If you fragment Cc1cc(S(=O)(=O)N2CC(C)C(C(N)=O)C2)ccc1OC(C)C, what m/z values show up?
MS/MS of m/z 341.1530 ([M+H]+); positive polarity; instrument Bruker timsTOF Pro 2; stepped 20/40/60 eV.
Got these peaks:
Strong [30-100%]: [77.039 [C6H5+]; 107.049 [C7H7O+]; 171.012 [C7H7O3S+]; 213.059 [C10H13O3S+]; 244.170; 324.127 [C16H22NO4S+]]
Medium [5-30%]: [79.055 [C6H7+]; 111.092 [C6H11N2+]; 123.045; 135.056; 191.049; 202.124; 282.080 [C13H16NO4S+]; 296.132 [C15H22NO3S+]; 341.155 [C16H25N2O4S+]]
Weak [0-5%]: [82.065 [C5H8N+]; 173.084]
